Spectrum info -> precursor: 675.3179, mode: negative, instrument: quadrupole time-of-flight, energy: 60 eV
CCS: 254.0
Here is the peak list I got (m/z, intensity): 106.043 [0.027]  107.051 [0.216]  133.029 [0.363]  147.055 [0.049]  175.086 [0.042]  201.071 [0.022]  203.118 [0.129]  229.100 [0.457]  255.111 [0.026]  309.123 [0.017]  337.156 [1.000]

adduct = [2M-H]-
neutral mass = 338.1630
formula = C20H22N2O3
groups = amide, phenol, benzene ring
smiles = O=C(Cc1ccccc1O)NCc1cccc(NC(=O)C2CCC2)c1
name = N-(3-{[2-(2-hydroxyphenyl)acetamido]methyl}phenyl)cyclobutanecarboxamide
